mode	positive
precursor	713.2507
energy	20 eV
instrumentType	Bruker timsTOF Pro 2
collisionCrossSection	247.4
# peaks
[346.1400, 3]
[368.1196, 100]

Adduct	[2M+Na]+
Formula	C15H18F3N3O3
Precursor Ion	C30H36F6N6NaO6+
Rdbe	7
